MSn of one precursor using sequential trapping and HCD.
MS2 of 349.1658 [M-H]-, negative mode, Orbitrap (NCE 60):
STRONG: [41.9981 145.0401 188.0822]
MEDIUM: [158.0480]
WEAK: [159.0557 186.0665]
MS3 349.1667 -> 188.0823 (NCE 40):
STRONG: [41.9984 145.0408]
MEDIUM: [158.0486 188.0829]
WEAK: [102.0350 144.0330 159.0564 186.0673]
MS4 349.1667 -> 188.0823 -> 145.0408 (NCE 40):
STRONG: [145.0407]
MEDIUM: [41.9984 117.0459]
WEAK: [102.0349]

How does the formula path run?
C20H21N4O2- -(C10H11NO)-> C10H10N3O- -(C2H5N)-> C8H5N2O-
- Which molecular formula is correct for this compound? C20H22N4O2
- Structure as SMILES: Cc1cccc(CCNC(=O)N(C)Cc2nc3ccccc3c(=O)[nH]2)c1
